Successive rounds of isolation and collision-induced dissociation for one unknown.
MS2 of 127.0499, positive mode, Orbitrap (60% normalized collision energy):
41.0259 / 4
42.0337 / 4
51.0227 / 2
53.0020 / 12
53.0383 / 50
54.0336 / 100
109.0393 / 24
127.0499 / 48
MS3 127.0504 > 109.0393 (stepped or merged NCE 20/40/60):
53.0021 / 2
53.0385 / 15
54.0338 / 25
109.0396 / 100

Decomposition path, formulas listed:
C5H7N2O2+ -(H2O)-> C5H5N2O+
Question: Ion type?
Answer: [M+H]+
Question: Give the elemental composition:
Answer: C5H6N2O2
Question: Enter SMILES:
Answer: Cc1cc(C(=O)O)n[nH]1
Question: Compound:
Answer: 5-Methyl-1H-pyrazole-3-carboxylic acid
